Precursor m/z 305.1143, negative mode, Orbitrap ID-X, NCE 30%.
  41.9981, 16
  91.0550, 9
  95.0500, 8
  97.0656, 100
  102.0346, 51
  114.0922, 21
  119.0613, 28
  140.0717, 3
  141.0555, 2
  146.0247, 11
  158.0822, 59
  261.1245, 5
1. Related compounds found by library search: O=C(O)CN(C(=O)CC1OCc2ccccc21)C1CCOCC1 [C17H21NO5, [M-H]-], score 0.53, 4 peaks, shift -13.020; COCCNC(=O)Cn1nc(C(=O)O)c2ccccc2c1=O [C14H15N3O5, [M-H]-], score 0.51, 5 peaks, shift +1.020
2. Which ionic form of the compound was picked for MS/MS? [M-H]-
3. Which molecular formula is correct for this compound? C15H18N2O5
4. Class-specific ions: 41.9981 = cyanate
5. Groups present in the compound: carboxylic acid, amide, benzene ring
6. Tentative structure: O=C(O)CCCCCC(=O)NN=Cc1ccccc1C(=O)O
7. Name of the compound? IDE1
